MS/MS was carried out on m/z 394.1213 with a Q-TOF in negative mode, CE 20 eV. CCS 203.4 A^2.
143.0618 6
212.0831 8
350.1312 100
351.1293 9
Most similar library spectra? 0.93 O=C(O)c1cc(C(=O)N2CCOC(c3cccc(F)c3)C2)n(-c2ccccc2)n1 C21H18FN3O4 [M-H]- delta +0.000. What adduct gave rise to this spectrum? [M-H]-. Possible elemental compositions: C21H18FN3O4 (+1.1 ppm), C19H23FNO5P (-3.1 ppm), C10H26FN5O6S2 (-5.8 ppm); 144 CHNOPSFCl formulas within 10 ppm. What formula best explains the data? C21H18FN3O4. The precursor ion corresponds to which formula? C21H17FN3O4-. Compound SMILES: O=C(O)c1cc(C(=O)N2CCOC(c3ccccc3F)C2)n(-c2ccccc2)n1. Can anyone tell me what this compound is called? 5-[2-(2-fluorophenyl)morpholine-4-carbonyl]-1-phenyl-1H-pyrazole-3-carboxylic acid.
